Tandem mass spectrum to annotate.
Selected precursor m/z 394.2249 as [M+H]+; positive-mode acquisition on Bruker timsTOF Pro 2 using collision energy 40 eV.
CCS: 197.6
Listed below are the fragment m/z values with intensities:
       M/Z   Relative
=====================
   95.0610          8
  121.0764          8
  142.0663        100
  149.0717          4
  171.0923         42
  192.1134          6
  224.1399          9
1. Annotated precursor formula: C22H28N5O2+
2. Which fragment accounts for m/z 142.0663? C10H8N+
3. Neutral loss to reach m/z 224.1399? C11H10N2
4. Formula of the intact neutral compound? C22H27N5O2
5. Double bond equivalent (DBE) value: 12
6. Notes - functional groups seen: lactam; methoxy; secondary amine; benzene ring; pyridine; pyrazole
7. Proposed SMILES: COCCN1C(=O)CC(CNCc2ccc3ncccc3c2)C1c1cnn(C)c1
